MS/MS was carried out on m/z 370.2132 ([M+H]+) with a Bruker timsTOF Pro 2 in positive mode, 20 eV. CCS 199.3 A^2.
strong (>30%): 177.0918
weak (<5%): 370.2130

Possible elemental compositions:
C21H27N3O3 (+1.8 ppm), C18H34ClF2NS (-2.5 ppm), C18H31ClF3NO (+3.5 ppm), C15H29F2N3O5 (-4.3 ppm); 46 CHNOPSFCl formulas within 10 ppm
What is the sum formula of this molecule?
C21H27N3O3
Assign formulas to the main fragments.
177.0918 C11H13O2+
Structural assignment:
COc1cc2c(cc1CNCc1ccnc(N3CCOCC3)c1)OC(C)C2
What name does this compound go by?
[(5-methoxy-2-methyl-2,3-dihydro-1-benzofuran-6-yl)methyl]({[2-(morpholin-4-yl)pyridin-4-yl]methyl})amine
